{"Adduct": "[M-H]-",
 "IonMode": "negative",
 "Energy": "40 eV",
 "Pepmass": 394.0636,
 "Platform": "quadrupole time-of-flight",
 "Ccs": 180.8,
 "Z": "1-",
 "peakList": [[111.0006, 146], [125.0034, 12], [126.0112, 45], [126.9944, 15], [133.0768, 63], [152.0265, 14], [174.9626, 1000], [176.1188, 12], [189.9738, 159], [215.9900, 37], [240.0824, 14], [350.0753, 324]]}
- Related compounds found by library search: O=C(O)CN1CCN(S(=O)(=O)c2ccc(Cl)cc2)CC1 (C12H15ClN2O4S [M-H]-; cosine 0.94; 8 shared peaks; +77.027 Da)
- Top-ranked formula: C17H18ClN3O4S
- Interpreted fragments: 350.0753 C16H17ClN3O2S-, 189.9738 C6H5ClNO2S-, 174.9626 C6H4ClO2S-
- Structure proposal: O=C(O)c1cccnc1CN1CCN(S(=O)(=O)c2cccc(Cl)c2)CC1
- Compound: 2-{[4-(3-chlorobenzenesulfonyl)piperazin-1-yl]methyl}pyridine-3-carboxylic acid
